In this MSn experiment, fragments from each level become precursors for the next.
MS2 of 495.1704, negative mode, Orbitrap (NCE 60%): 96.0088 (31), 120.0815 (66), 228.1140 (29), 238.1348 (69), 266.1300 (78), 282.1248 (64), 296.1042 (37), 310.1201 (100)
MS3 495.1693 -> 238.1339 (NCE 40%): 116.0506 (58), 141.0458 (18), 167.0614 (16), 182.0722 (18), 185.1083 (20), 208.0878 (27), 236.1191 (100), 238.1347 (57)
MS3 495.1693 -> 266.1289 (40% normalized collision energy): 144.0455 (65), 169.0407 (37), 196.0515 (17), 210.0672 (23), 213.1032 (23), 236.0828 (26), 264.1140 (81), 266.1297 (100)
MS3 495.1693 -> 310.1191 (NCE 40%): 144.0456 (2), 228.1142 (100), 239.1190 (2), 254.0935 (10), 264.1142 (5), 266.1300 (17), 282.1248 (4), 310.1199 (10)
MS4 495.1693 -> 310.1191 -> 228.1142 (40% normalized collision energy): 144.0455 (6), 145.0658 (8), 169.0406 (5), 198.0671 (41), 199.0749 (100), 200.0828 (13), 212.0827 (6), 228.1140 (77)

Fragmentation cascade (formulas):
C25H27N4O5S- -(C10H11NO5S)-> C15H16N3-
C25H27N4O5S- -(C9H11NO4S)-> C16H16N3O-
C25H27N4O5S- -(C8H11NO2S)-> C17H16N3O3- -(C4H2O2)-> C13H14N3O-
Question: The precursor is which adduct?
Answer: [M-H]-
Question: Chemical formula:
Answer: C25H28N4O5S
Question: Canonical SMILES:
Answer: CCCc1nn2c(c1-c1ccc(OC)c(S(=O)(=O)Nc3ccc(CC)cc3)c1)NC(=O)CCC2=O
